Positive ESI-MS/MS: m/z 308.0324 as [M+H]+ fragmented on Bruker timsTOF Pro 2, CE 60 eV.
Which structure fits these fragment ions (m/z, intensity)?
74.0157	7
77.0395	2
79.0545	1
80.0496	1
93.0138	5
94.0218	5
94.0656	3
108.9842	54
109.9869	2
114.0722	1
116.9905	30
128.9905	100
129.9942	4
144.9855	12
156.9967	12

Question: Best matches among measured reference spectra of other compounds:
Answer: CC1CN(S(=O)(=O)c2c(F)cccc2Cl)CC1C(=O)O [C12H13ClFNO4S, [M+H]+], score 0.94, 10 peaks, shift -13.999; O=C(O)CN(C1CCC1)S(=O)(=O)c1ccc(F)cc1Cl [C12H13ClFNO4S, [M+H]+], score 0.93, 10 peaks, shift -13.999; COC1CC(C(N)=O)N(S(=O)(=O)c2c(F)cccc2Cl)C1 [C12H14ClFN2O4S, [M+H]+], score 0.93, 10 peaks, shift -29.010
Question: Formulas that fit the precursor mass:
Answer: C12H12ClF2NO2S (+1.9 ppm), C10H11FNO7P (-1.9 ppm), C7H13Cl2F2N5S (+4.7 ppm), C12H15ClFNOS2 (-5.3 ppm), C7H10ClF4N5S (-9.9 ppm); 73 CHNOPSFCl formulas within 10 ppm
Question: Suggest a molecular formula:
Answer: C12H12ClF2NO2S
Question: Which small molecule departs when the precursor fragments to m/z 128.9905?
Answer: C6H10FNO2S
Question: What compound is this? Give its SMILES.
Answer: O=S(=O)(c1ccc(F)cc1Cl)N1CC2C(CF)C2C1
Question: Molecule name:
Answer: (1R,5S,6R)-3-(2-chloro-4-fluorobenzenesulfonyl)-6-(fluoromethyl)-3-azabicyclo[3.1.0]hexane
